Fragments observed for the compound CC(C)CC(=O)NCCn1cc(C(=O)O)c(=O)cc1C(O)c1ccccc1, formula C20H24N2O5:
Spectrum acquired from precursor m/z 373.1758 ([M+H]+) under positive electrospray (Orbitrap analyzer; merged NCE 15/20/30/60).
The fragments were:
m/z 373.1764 : 14% | 290.1030 : 57% | 289.1188 : 100% | 272.0926 : 10% | 210.0555 : 37% | 200.0710 : 11% | 182.0605 : 7% | 154.0653 : 8% | 142.0654 : 18% | 57.0699 : 4% | 45.0336 : 2%.
